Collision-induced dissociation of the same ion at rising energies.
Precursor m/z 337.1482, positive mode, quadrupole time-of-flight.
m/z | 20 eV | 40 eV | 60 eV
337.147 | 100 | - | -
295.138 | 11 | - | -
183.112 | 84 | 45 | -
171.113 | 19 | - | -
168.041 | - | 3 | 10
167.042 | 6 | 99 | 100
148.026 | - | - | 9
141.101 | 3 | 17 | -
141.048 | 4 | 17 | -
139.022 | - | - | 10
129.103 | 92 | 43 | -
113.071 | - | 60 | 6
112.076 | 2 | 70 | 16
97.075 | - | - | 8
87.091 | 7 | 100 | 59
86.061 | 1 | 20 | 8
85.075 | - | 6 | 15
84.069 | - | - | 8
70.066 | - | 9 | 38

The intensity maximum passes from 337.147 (C16H19F2N4O2+) at low energy to 167.042 (C8H5F2N2+) at high energy.
What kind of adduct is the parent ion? [M+H]+
Fragment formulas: 295.138 C14H17F2N4O+; 183.112 C9H15N2O2+; 171.113 C8H15N2O2+; 167.042 C8H5F2N2+; 141.101 C7H13N2O+; 129.103 C6H13N2O+; 113.071 C5H9N2O+; 112.076 C6H10NO+
Molecular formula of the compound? C16H18F2N4O2
Predicted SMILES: CC(=O)N1CCN(C(=O)CCNc2c(F)cc(C#N)cc2F)CC1
Identity: 4-{[3-(4-acetylpiperazin-1-yl)-3-oxopropyl]amino}-3,5-difluorobenzonitrile
